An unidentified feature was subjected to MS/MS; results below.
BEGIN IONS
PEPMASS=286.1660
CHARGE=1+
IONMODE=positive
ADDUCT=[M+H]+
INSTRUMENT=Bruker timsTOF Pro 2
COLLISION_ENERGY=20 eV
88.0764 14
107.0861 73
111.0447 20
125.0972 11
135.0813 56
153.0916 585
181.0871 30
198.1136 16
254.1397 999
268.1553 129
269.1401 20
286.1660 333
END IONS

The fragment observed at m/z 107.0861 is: C8H11+. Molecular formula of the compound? C14H23NO5. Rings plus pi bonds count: 4. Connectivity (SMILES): COC(CO)CNC(=O)C12CCC(C(=O)O)(CC1)CC2.
